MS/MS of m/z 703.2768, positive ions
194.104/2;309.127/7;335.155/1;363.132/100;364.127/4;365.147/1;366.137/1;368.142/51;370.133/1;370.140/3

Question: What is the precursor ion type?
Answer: [2M+Na]+
Question: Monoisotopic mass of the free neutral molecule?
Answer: 340.1423
Question: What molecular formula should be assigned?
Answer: C19H20N2O4
Question: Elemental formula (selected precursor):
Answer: C38H40N4NaO8+
Question: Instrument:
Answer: Bruker timsTOF Pro 2
Question: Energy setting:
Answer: 40 eV
Question: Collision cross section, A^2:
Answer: 250.7
